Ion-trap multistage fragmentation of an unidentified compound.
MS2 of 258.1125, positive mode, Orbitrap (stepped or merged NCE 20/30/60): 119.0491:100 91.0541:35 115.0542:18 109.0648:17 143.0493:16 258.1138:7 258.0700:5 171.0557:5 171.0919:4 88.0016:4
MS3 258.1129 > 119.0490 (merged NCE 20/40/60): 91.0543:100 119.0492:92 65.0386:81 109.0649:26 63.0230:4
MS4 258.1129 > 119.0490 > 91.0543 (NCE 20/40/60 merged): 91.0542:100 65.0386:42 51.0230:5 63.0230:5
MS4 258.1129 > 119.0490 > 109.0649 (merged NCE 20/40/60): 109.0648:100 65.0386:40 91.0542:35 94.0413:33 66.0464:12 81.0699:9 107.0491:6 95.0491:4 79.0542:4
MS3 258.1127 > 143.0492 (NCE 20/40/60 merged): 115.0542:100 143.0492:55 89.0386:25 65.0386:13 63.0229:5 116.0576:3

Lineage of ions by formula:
C15H16NO3+ -(C7H9NO2)-> C8H7O+ -(CO)-> C7H7+
Precursor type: [M+H]+. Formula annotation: C15H15NO3. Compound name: tolmetin. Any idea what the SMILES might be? Cc1ccc(C(=O)c2ccc(CC(=O)O)n2C)cc1.
